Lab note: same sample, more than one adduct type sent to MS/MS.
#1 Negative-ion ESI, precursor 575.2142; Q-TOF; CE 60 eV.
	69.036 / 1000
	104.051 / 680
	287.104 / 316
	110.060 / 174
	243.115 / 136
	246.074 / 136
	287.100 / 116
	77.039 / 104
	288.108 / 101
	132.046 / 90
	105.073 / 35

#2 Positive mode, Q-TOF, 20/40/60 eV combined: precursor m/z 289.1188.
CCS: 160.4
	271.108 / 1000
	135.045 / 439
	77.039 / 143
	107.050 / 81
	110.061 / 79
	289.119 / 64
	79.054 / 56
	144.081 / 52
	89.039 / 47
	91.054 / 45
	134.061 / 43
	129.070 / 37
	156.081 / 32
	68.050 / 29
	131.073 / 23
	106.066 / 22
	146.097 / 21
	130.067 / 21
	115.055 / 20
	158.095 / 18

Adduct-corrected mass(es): 288.1107 from 575.2142 as [2M-H]-; 288.1115 from 289.1188 as [M+H]+.
Predicted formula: C15H16N2O4
Interpreted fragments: from the [2M-H]- precursor, 287.104 C15H15N2O4-; 243.115 C14H15N2O2-; 110.060 C6H8NO-; 104.051 C7H6N-; 77.039 C6H5-
Canonical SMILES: Cc1noc(C)c1CC(=O)NCc1cccc(C(=O)O)c1
What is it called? 3-{[2-(3,5-dimethyl-1,2-oxazol-4-yl)acetamido]methyl}benzoic acid
